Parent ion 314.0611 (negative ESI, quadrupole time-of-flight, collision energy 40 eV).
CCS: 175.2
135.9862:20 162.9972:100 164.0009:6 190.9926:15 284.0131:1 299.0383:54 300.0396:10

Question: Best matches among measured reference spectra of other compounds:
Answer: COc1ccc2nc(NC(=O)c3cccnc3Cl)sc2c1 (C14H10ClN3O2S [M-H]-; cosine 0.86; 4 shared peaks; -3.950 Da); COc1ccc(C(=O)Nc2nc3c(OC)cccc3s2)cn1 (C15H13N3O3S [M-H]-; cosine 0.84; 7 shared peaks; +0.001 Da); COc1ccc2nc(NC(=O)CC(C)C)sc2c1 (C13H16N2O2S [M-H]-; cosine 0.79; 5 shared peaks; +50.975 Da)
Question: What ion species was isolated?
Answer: [M-H]-
Question: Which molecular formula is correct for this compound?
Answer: C15H13N3O3S
Question: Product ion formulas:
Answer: 299.0383 C14H9N3O3S-, 190.9926 C8H3N2O2S-, 162.9972 C7H3N2OS-
Question: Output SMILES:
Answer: COc1ccc2nc(NC(=O)c3ccc(OC)nc3)sc2c1
